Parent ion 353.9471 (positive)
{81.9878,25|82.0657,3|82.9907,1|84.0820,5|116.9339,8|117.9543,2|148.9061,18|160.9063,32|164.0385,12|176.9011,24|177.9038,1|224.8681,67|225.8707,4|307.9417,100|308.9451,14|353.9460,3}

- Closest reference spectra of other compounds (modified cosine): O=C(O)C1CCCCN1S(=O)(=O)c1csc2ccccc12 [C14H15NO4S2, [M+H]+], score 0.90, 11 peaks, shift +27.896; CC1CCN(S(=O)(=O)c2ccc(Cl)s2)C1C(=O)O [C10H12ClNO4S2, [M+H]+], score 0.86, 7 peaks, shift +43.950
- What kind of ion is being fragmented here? [M+H]+
- Neutral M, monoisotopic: 352.9391
- What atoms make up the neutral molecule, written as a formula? C10H12BrNO4S2
- Annotated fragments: 307.9417 C9H11BrNO2S2+, 224.8681 C4H2BrO2S2+, 164.0385 C5H10NO3S+, 160.9063 C4H2BrS+, 81.9878 C4H2S+
- What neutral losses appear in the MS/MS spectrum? CH2O2 (formic acid (or H2O + CO)) to 307.9417
- What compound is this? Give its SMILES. CC1CCC(C(=O)O)N1S(=O)(=O)c1sccc1Br
- Which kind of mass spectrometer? Bruker timsTOF Pro 2
- CE: stepped 20/40/60 eV
- Collision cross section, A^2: 154.9
